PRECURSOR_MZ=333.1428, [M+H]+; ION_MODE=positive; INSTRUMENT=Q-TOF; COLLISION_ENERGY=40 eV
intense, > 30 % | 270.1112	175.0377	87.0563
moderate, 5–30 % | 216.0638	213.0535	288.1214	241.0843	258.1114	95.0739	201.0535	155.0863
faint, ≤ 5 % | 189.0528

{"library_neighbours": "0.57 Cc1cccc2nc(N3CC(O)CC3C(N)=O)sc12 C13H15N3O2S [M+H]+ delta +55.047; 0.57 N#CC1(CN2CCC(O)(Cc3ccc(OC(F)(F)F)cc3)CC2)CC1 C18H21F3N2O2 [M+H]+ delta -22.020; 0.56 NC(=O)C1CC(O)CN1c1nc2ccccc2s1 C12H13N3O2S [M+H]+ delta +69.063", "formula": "C15H19F3N2O3", "fragments": "288.1214 C14H17F3NO2+, 270.1112 C14H15F3NO+, 241.0843 C13H12F3O+, 216.0638 C10H9F3NO+, 189.0528 C9H8F3O+, 175.0377 C8H6F3O+, 95.0739 C6H9N+, 87.0563 C3H7N2O+", "neutral_losses": "CH3NO (formamide (or NH3 + CO)) to 288.1214", "groups": "amide, alcohol, tertiary amine, benzene ring, piperidine, trifluoromethyl", "smiles": "NC(=O)CN1CCC(O)(Cc2ccc(OC(F)(F)F)cc2)CC1"}
